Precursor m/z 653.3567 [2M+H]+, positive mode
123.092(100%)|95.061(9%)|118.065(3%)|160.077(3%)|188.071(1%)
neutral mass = 326.1743
formula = C18H22N4O2
fragments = 123.092 C7H11N2+, 118.065 C8H8N+, 95.061 C5H7N2+
smiles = CCn1cc(C(C)NC(=O)C2Cc3ccccc3N2C(C)=O)cn1
instrument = Bruker timsTOF Pro 2
collision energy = 60 eV
ccs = 250.6
